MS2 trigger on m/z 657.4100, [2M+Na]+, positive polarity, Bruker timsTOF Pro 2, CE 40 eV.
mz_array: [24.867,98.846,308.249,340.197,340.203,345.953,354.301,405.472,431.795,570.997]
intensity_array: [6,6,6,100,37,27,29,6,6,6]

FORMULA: C18H27N3O2
PRECURSOR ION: C36H54N6NaO4+
